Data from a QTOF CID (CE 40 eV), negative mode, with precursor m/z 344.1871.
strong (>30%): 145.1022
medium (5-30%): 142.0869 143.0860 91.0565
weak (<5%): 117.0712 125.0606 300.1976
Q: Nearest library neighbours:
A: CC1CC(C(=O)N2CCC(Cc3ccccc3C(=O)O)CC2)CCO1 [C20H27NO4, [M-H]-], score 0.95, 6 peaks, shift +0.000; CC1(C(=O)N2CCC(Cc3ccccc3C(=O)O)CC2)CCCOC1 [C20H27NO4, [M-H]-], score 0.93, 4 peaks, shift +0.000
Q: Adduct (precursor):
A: [M-H]-
Q: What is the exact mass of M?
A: 345.1940
Q: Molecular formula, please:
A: C20H27NO4
Q: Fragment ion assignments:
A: 145.1022 C11H13-, 143.0860 C11H11-, 142.0869 C7H12NO2-, 125.0606 C7H9O2-, 117.0712 C9H9-, 91.0565 C7H7-
Q: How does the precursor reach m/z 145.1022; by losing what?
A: C9H13NO4
Q: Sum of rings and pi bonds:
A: 8
Q: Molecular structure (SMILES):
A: c1(C(=O)O)ccccc1CC1CCN(C(=O)CCC2CCOC2)CC1
